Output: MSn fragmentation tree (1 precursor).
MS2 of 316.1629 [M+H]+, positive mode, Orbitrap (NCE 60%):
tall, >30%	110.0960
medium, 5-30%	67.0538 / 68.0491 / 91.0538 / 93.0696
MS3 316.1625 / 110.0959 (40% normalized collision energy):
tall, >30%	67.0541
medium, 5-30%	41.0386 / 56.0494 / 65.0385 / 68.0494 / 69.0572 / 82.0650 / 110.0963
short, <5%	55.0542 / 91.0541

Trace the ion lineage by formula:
C15H21F3N3O+, minus C8H9F3N2O gives C7H12N+
FORMULA: C15H20F3N3O
SMILES: Cc1cnn(C2CC3CCC(C2)N3C(=O)CCC(F)(F)F)c1
